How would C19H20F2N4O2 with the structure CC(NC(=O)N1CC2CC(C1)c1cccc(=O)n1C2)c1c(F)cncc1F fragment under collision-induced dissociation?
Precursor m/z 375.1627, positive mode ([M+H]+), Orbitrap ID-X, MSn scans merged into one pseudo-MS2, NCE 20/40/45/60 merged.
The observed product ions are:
> 30 %: 160.0757 [C10H10NO+], 217.0972 [C12H13N2O2+], 148.0757 [C9H10NO+], 189.1022 [C11H13N2O+], 146.0600 [C9H8NO+], 375.1625 [C19H21F2N4O2+] | 5–30 %: 117.0572, 44.0495 [C2H6N+]
